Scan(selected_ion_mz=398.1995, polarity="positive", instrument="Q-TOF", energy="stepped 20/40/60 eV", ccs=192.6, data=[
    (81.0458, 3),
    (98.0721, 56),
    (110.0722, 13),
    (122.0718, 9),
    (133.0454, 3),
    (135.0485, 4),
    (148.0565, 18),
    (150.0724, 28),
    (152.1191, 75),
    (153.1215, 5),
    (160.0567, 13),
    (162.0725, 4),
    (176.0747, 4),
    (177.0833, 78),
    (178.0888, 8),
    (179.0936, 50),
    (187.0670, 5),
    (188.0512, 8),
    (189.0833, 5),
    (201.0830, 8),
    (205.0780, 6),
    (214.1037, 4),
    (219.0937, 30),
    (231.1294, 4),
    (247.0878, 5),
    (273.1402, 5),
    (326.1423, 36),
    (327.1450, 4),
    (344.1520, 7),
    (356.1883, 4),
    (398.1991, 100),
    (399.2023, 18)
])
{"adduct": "[M+H]+", "neutral_mass": "397.1914", "formula": "C21H24FN5O2", "rdbe": "12", "groups": "amide; benzene ring; indole; pyrazole; aryl fluoride", "name": "N-[1-(cyclopropylmethyl)-4-methyl-1H-pyrazol-5-yl]-2-acetamido-3-(6-fluoro-1H-indol-3-yl)propanamide", "smiles": "CC(=O)NC(Cc1c[nH]c2cc(F)ccc12)C(=O)Nc1c(C)cnn1CC1CC1"}
